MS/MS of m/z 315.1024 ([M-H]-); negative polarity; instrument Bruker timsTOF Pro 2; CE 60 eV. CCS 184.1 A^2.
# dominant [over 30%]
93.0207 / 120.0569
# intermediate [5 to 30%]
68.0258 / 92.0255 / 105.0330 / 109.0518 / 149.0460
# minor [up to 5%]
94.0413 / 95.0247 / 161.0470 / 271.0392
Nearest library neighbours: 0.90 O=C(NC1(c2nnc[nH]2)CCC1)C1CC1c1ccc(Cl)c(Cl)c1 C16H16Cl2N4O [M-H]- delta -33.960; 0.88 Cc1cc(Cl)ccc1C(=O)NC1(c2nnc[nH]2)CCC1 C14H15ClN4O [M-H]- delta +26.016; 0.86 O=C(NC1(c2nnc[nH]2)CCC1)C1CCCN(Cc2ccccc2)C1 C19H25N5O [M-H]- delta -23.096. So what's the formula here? C16H17ClN4O. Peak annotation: 120.0569 C6H6N3-, 105.0330 C7H5O-, 93.0207 C3HN4-. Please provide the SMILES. O=C(NC1(c2nnc[nH]2)CCC1)C1CC1c1cccc(Cl)c1.
